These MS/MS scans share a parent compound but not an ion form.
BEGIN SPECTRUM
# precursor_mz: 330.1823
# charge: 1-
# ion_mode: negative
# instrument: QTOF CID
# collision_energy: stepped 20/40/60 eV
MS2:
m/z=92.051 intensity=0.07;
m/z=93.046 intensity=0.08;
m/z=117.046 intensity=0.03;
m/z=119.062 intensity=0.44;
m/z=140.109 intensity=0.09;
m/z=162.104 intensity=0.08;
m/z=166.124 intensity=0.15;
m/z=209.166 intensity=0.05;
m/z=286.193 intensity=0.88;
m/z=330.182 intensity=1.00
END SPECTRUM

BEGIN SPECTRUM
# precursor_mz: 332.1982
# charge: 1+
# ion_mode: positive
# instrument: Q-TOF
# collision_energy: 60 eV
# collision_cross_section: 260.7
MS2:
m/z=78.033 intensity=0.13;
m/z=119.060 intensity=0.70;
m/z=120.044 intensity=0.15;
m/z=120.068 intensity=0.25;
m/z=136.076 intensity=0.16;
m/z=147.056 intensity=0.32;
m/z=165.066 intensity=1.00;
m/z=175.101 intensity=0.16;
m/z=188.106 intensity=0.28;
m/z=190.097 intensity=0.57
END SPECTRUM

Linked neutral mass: 331.1896 from 330.1823 as [M-H]-, 331.1909 from 332.1982 as [M+H]+
Question: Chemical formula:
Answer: C18H25N3O3
Question: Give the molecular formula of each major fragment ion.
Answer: from the [M-H]- precursor, 286.193 C17H24N3O-, 166.124 C10H16NO-, 140.109 C8H14NO-, 119.062 C7H7N2-, 93.046 C5H5N2-
Question: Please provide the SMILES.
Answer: CC(C)(C)C1CC1C(=O)N1CCN(c2ccc(C(=O)O)cn2)CC1
Question: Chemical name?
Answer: 6-[4-(2-tert-butylcyclopropanecarbonyl)piperazin-1-yl]pyridine-3-carboxylic acid
